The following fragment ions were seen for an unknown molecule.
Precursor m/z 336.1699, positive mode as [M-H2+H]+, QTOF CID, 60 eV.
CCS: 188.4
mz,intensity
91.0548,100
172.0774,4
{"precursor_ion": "C20H22N3O2+", "formula": "C20H23N3O2", "smiles": "Cc1oc(C#N)cc1C(=O)NC(C)C1CCN(Cc2ccccc2)C1"}
